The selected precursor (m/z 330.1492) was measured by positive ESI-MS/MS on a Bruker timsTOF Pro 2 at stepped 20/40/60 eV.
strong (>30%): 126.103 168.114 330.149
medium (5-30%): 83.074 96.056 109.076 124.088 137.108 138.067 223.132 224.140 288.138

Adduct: [M+H]+
Neutral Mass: 329.1409
Candidate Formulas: C14H21ClFN5O (+0.2 ppm), C14H23N3O4S (+3.0 ppm), C13H26Cl2FN3O (-5.4 ppm); 48 CHNOPSFCl formulas within 10 ppm
Formula: C14H23N3O4S
Rdbe: 5
Smiles: Cc1nc(C2CCCN(C(=O)C(C)S(=O)(=O)C(C)C)C2)no1
